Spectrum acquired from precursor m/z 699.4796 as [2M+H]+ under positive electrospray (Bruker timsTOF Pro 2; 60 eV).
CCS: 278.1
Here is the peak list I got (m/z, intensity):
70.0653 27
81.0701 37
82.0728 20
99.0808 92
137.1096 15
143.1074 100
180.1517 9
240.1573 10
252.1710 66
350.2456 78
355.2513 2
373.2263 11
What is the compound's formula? C19H31N3O3. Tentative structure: Cc1nn(C)c(C)c1C1CCCN1C(=O)C(C)OCC1CCCCO1.
